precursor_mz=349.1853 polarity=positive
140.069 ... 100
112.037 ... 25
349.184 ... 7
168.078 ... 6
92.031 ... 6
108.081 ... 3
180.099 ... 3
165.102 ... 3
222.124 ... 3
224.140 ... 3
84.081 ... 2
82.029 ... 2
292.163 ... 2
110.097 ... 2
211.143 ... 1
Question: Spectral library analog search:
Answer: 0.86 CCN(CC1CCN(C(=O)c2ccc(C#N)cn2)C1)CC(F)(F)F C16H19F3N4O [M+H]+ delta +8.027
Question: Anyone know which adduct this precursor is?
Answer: [M+H]+
Question: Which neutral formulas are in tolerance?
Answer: C15H23F3N4O2 (+2.0 ppm), C18H20N8 (-8.8 ppm), C13H22F6N4 (+9.1 ppm); 44 CHNOPSFCl formulas within 10 ppm
Question: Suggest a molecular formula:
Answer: C15H23F3N4O2
Question: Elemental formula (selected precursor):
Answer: C15H24F3N4O2+
Question: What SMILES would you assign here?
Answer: O=c1cc(N2CCC(CN(CC)CC(F)(F)F)C2)n(C)c(=O)n1C
Question: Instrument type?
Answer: Bruker timsTOF Pro 2
Question: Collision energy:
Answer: 40 eV
Question: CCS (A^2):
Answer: 173.2
